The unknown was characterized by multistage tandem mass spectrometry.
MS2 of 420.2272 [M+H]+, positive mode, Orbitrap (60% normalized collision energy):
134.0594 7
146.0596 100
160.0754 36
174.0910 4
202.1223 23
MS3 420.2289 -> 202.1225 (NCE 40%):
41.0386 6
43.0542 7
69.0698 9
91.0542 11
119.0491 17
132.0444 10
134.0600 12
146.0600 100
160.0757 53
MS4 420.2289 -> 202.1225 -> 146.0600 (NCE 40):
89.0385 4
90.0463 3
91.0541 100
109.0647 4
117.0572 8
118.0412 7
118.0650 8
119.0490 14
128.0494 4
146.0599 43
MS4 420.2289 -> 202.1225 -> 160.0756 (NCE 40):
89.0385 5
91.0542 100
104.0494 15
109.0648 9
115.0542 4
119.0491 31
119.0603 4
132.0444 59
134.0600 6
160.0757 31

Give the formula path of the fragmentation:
C25H30N3O3+ -(C12H14N2O2)-> C13H16NO+ -(C4H8)-> C9H8NO+
C25H30N3O3+ -(C12H14N2O2)-> C13H16NO+ -(C3H6)-> C10H10NO+
{"formula": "C25H29N3O3", "class": "Carboxylic acids and derivatives", "name": "EiM08-27871", "smiles": "COc1ccc2[nH]cc(CCNC(=O)C(CC(C)C)N3Cc4ccccc4C3=O)c2c1"}
